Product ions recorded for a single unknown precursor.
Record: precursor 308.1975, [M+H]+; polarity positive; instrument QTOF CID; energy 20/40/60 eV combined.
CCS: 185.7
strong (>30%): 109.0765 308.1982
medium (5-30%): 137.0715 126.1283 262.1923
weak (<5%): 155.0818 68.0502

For [M+H]+ the neutral molecule weighs 308.1975 - 1.0073 = 307.1902.
For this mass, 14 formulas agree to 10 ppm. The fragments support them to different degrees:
C16H25N3O3 +2.1 ppm, 95%
C14H22FN7 -6.0 ppm, 79%
C9H22FN9O2 +7.1 ppm, 81%
C11H23F2N7O -9.7 ppm, 84%
The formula C16H25N3O3 best accounts for the observed fragments, at +2.1 ppm and RDBE 6.
Top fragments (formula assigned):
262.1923 C15H24N3O+, loss of formic acid (or H2O + CO) (CH2O2)
137.0715 C7H9N2O+, loss of C9H17NO2
126.1283 C8H16N+, loss of C8H10N2O3
109.0765 C6H9N2+, loss of C10H17NO3
68.0502 C4H6N+, loss of C12H20N2O3
Possible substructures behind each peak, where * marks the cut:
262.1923 *C(CC1CCCCC1)NC(=O)Cc1c(C)n[nH]c1C
137.0715 *C(=O)Cc1c(C)n[nH]c1C
126.1283 *NC(*)CC1CCCCC1
109.0765 *Cc1c(C)n[nH]c1C
Our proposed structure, C1CCCC(CC(NC(=O)Cc2c(C)n[nH]c2C)C(=O)O)C1, matches the formula C16H25N3O3.
